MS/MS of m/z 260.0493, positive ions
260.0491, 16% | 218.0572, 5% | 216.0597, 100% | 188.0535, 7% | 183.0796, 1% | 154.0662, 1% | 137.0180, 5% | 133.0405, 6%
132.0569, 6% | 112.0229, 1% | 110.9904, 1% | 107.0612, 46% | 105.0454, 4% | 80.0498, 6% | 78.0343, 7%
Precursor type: [M+H]+
Possible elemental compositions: C10H3F2N7 (+0.9 ppm), C12H9N3O2S (+1.8 ppm), C7H4F3N7O (-3.5 ppm), C10H11FNO4P (+4.1 ppm), C5H12ClFN5O2P (+7.4 ppm); 31 CHNOPSFCl formulas within 10 ppm
Formula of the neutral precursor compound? C12H9N3O2S
Degree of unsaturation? 10
Functional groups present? pyridine, thiophene
Which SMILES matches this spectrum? O=c1oc(-c2cccs2)nn1Cc1ccccn1
Which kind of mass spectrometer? Bruker timsTOF Pro 2
Which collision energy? 20 eV
Collision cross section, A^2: 155.2
